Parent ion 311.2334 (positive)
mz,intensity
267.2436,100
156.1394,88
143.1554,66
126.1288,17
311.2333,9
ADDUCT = [M+H]+
FORMULA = C17H30N2O3
NEUTRAL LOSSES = CO2 (carbon dioxide) to 267.2436
SMILES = CC(NC(=O)C1(C(=O)O)CCCCCC1)C1CCN(C)CC1
INSTRUMENT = Bruker timsTOF Pro 2
COLLISION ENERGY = 20 eV
CCS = 174.5
